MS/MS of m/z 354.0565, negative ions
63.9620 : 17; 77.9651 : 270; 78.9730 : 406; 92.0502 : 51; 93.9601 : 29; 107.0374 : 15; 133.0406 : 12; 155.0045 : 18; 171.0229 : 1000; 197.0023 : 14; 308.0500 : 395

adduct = [M+HCOO]-
formula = C13H12FN3O3S
class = Benzenesulfonamides
smiles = NS(=O)(=O)c1ccc(NC(=O)Nc2ccc(F)cc2)cc1
instrument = Orbitrap ID-X
collision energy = NCE 15/20/60 merged
